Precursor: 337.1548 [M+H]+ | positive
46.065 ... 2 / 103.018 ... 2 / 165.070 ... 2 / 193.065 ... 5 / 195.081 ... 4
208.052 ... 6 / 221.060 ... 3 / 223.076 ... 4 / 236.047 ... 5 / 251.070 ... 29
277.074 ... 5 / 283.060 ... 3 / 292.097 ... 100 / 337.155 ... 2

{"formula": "C20H20N2O3", "neutral_losses": "C2H7N (dimethylamine or ethylamine) to 292.097", "class": "Carbonyl compounds", "groups": "ketone; methoxy; benzene ring; furan", "smiles": "COc1ccc2occ(C(=O)c3ccc(N=C(C)N(C)C)cc3)c2c1", "instrument": "Orbitrap ID-X", "collision_energy": "NCE 45%"}
